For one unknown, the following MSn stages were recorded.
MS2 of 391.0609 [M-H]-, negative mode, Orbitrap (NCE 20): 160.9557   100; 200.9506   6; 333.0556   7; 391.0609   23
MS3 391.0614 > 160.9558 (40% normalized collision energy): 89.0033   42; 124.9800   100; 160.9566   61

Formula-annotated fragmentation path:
C19H17Cl2N2O3- -(C13H14N2O2)-> C6H3Cl2O-
Composition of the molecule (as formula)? C19H18Cl2N2O3
Structure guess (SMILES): O=C(COc1ccc(Cl)cc1Cl)Nc1cccc(N2CCCCC2=O)c1
